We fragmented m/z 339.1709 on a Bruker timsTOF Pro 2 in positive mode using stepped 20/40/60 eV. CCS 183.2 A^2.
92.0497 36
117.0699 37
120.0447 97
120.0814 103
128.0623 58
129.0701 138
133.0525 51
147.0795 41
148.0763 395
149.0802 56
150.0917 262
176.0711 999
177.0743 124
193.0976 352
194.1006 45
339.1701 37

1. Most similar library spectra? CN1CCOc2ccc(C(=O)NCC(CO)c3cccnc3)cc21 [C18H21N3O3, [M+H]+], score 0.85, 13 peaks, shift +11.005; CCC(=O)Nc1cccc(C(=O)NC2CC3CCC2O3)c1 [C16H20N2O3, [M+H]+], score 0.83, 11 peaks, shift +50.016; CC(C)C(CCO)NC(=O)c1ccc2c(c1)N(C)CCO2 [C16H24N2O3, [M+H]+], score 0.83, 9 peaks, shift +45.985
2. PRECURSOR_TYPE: [M+H]+
3. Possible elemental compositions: C17H23FN2O4 (-1.7 ppm), C20H22N2O3 (+1.7 ppm), C15H28FO5P (-6.6 ppm), C17H26N2O3S (-8.3 ppm); 44 CHNOPSFCl formulas within 10 ppm
4. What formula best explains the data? C20H22N2O3
5. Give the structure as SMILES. CN1CCOc2ccc(C(=O)NC3c4ccccc4CCC3O)cc21
